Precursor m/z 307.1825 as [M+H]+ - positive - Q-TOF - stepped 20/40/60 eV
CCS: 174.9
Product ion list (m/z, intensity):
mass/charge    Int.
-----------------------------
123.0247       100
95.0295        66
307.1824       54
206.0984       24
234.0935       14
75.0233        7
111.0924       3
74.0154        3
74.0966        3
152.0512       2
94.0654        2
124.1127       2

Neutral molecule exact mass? 306.1744
Which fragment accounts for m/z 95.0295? C6H4F+
What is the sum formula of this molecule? C17H23FN2O2
DBE: 7
Which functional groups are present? amide; benzene ring; piperidine; aryl fluoride
Best-matching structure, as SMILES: CC(C)CNC(=O)C1CCN(C(=O)c2cccc(F)c2)CC1
